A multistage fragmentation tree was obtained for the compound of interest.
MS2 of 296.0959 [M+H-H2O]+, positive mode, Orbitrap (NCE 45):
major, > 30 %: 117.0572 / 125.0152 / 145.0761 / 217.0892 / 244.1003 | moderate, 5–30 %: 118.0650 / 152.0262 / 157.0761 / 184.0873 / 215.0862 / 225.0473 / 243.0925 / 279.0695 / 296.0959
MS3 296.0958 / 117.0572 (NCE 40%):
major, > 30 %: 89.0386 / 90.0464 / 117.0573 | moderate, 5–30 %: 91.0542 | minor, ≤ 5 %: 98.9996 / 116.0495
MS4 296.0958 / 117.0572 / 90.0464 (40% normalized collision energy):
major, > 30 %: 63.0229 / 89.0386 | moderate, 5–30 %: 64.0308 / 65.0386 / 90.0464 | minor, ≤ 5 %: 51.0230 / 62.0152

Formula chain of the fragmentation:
C17H15ClN3+, minus C9H8ClN2 gives C8H7N+, minus CHN gives C7H6+
FORMULA	C17H16ClN3O
CLASS	Benzene and substituted derivatives / Diphenylmethanes
SMILES	NCC(O)(c1ccc(Cl)cc1)c1ccc(-c2cn[nH]c2)cc1
